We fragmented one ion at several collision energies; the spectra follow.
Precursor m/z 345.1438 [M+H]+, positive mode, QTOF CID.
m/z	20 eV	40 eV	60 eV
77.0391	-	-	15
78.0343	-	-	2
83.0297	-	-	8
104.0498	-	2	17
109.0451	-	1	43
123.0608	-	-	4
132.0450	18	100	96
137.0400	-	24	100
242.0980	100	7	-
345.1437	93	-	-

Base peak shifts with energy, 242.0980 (C15H13FNO+) first, then 137.0400 (C8H6FO+) at the top of the ramp.
Major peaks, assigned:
242.0980 C15H13FNO+; 137.0400 C8H6FO+; 132.0450 C8H6NO+; 109.0451 C7H6F+; 104.0498 C7H6N+; 77.0391 C6H5+
Suggest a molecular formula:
C19H21FN2OS
What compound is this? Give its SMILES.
Cc1cccc(C(=O)Nc2ccccc2CN2CCSCC2)c1F
